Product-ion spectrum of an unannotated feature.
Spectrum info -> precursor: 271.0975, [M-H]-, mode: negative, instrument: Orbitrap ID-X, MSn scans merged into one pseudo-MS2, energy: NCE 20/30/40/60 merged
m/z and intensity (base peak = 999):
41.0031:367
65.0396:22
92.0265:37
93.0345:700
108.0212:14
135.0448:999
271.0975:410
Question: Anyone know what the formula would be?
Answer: C16H16O4
Question: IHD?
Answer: 9
Question: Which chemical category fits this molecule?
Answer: Phenylpropanoids and polyketides > Linear 1,3-diarylpropanoids
Question: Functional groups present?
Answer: ketone, phenol, methoxy, benzene ring
Question: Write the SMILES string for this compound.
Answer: COc1cc(O)ccc1CCC(=O)c1ccc(O)cc1
Question: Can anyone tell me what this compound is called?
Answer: Loureirin C
